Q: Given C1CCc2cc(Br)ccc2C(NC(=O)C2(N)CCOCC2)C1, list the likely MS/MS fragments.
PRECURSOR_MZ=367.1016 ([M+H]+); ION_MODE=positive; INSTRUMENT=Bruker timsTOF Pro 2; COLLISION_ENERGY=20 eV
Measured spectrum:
    100.0761=28
    144.0940=11
    145.0977=59
    223.0124=100
    367.1010=11
Ion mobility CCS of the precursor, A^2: 181.7
